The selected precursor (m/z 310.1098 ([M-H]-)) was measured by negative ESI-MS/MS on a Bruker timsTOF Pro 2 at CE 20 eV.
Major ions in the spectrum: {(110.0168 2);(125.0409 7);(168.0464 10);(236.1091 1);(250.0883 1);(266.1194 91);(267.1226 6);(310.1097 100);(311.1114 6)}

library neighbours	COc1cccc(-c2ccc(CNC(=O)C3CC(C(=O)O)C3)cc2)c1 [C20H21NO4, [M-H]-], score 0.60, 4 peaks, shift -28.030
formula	C15H18FNO5
smiles	COc1cc(C(=O)NC(C(=O)O)C2CCOCC2)ccc1F
